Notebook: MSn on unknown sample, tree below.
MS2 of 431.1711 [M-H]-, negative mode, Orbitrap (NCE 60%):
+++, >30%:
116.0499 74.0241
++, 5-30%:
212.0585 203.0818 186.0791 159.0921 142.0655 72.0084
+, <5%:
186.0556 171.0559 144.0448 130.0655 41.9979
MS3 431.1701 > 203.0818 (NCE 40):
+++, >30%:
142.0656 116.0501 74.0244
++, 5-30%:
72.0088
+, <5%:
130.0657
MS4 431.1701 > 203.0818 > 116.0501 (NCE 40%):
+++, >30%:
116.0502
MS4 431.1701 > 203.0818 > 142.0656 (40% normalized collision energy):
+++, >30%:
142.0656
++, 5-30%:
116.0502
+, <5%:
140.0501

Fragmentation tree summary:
C24H23N4O4- -(C13H12N2O2)-> C11H11N2O2- -(C3H5NO2)-> C8H6N-
C24H23N4O4- -(C13H12N2O2)-> C11H11N2O2- -(CH3NO2)-> C10H8N-
What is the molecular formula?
C24H24N4O4
Compound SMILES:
COc1ccc(-c2n[nH]c(C)c2CC(=O)NC(Cc2c[nH]c3ccccc23)C(=O)O)cc1
Which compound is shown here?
(2S)-3-(1H-Indol-3-YL)-2-((2-(3-(4-methoxyphenyl)-5-methyl-1H-pyrazol-4-YL)acetyl)amino)propanoic acid
